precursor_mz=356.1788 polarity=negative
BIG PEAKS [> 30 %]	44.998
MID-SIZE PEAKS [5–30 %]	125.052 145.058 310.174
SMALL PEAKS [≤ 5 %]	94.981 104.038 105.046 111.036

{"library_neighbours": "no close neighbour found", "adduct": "[M+HCOO]-", "formula": "C16H23F2N3O", "smiles": "Cc1cc(C(F)F)nn1CC(=O)NC(C)C1CC2CCC1C2", "name": "Acetamide, N-(1-bicyclo[2.2.1]hept-2-ylethyl)-2-(3-difluoromethyl-5-methylpyrazol-1-yl)-", "instrument": "Orbitrap ID-X, MSn scans merged into one pseudo-MS2", "collision_energy": "stepped or merged NCE 15/20/40/60"}
